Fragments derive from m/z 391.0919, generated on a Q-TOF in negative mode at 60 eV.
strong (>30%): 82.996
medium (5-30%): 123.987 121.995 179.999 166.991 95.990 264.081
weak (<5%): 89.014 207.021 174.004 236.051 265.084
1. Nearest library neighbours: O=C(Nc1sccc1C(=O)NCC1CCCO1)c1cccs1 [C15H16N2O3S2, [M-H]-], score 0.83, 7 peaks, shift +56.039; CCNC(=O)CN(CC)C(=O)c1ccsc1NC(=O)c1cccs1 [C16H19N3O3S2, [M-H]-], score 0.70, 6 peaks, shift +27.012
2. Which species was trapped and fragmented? [M-H]-
3. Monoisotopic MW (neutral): 392.0977
4. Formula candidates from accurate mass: C17H20N4O3S2 (+3.8 ppm), C17H14F6N2O2 (+8.2 ppm), C20H21ClO6 (-8.9 ppm); 185 CHNOPSFCl formulas within 10 ppm
5. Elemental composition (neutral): C17H20N4O3S2
6. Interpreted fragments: 179.999 C7H4N2O2S-; 166.991 C6H3N2O2S-; 123.987 C5H2NOS-; 121.995 C5H2N2S-; 82.996 C4H3S-
7. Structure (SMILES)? NC(=O)CN1CCCN(C(=O)c2ccsc2NC(=O)c2cccs2)CC1
